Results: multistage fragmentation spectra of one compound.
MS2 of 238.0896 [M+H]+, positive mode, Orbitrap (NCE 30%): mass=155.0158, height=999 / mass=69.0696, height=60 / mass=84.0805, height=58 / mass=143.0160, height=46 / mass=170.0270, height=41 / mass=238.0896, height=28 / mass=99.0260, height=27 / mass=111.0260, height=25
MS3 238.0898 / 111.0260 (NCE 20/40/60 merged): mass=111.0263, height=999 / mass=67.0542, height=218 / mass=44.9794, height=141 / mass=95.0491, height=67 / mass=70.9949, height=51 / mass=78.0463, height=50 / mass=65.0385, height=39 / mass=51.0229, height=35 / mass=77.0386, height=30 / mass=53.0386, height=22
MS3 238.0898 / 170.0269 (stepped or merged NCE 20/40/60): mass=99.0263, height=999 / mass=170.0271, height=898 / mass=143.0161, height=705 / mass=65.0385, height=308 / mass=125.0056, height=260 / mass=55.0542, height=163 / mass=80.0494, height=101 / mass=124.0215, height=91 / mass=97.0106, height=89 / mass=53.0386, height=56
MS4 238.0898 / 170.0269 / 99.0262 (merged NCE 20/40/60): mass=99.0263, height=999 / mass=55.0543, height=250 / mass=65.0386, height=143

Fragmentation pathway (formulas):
C12H16NO2S+, minus C6H9NO2 gives C6H7S+
C12H16NO2S+, minus C5H8 gives C7H8NO2S+, minus C2HNO2 gives C5H7S+
Question: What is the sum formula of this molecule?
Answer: C12H15NO2S
Question: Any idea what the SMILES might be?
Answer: O=C(O)c1cc2c(s1)CN(C1CCCC1)C2
Question: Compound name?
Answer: 5-cyclopentyl-5,6-dihydro-4H-thieno[2,3-c]pyrrole-2-carboxylic acid
